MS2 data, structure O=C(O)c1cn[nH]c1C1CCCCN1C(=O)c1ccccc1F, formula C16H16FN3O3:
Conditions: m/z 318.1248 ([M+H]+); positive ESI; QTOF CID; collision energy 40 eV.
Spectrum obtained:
95.030:14[C6H4F+] 119.061:2 123.025:100[C7H4FO+] 133.077:7 160.088:4 161.072:6
